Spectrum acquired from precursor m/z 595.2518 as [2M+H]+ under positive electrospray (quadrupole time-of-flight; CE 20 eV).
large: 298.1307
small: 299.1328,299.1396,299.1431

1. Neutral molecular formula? C15H15N5O2
